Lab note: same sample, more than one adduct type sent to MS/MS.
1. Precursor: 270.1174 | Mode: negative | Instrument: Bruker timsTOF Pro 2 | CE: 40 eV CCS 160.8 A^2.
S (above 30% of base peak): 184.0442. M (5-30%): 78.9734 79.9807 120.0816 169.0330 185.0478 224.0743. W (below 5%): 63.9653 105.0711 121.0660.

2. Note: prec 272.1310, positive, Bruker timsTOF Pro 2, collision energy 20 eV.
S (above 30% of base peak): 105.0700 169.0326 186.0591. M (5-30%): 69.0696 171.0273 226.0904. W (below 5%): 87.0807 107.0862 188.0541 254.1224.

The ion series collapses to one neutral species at 271.1247 from 270.1174 as [M-H]-; 271.1237 from 272.1310 as [M+H]+.
1. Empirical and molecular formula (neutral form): C13H21NO3S
2. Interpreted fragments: from the [M+H]+ precursor, 226.0904 C11H16NO2S+, 186.0591 C8H12NO2S+, 169.0326 C8H9O2S+, 105.0700 C8H9+, 69.0696 C5H9+
3. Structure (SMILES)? C(CO)C(CC)NS(=O)(=O)c1cc(C)ccc1C
4. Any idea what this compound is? N-(1-hydroxypentan-3-yl)-2,5-dimethylbenzene-1-sulfonamide
